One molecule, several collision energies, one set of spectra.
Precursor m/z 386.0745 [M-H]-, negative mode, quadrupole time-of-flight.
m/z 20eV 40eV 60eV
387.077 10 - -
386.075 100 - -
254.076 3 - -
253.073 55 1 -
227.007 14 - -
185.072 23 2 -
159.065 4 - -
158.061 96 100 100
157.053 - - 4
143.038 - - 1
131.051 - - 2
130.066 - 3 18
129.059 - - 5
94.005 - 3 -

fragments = 185.072 C11H9N2O-
formula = C17H17N5O2S2
smiles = c1ccc(C)cc1-n1ccc(=O)c(C(=O)Nc2nnc(SCCC)s2)n1
